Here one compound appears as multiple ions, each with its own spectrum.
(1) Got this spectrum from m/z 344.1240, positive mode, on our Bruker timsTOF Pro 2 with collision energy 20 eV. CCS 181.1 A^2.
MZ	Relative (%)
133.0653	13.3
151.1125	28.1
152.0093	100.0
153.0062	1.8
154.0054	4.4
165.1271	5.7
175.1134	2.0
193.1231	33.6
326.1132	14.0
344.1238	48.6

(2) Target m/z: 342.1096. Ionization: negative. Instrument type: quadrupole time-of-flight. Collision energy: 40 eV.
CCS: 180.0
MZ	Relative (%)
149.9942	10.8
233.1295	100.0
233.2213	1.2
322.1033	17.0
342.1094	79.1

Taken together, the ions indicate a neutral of 343.1167 from 344.1240 as [M+H]+; 343.1169 from 342.1096 as [M-H]-.
Question: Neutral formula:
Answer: C15H19F2N3O2S
Question: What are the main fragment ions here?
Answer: from the [M-H]- precursor, 322.1033 C15H17FN3O2S-; 149.9942 C3H2F2N3S-
Question: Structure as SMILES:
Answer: O=C(CC12CC3CC(CC(O)(C3)C1)C2)Nc1nnc(C(F)F)s1
Question: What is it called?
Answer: N-[5-(difluoromethyl)-1,3,4-thiadiazol-2-yl]-2-(3-hydroxyadamantan-1-yl)acetamide
